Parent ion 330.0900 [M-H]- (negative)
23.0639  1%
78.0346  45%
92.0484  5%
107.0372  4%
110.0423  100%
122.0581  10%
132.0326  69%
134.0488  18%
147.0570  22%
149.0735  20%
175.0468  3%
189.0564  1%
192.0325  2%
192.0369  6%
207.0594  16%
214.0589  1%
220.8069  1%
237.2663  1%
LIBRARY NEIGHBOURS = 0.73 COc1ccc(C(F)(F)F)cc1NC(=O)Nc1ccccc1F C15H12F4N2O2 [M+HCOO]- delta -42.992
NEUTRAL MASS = 331.0968
FORMULA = C16H14FN3O4
FRAGMENTS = 132.0326 C7H4N2O-, 110.0423 C6H5FN-, 78.0346 C5H4N-
SMILES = CN(CC(=O)Nc1cccc(F)c1)C(=O)c1ccc(C(=O)O)nc1
NAME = 5-({[(3-fluorophenyl)carbamoyl]methyl}(methyl)carbamoyl)pyridine-2-carboxylic acid
INSTRUMENT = Bruker timsTOF Pro 2
COLLISION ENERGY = 40 eV
CCS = 181.9
